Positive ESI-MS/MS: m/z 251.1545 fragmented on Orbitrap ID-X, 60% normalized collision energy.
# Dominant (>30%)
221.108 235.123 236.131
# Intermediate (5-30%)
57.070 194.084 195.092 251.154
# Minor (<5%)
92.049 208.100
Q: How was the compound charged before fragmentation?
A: [M+H]+
Q: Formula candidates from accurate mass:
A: C17H18N2 (+0.9 ppm), C7H16F2N8 (+2.5 ppm), C9H22N4O2S (+3.5 ppm); 4 CHNOPSFCl formulas within 5 ppm
Q: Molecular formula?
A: C17H18N2
Q: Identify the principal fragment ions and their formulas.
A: 236.131 C16H16N2+; 235.123 C16H15N2+; 221.108 C15H13N2+
Q: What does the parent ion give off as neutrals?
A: CH3 (a methyl radical) to 236.131
Q: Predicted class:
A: Phenylbenzimidazoles
Q: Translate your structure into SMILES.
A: CC(C)(C)c1ccc(-c2nc3ccccc3[nH]2)cc1
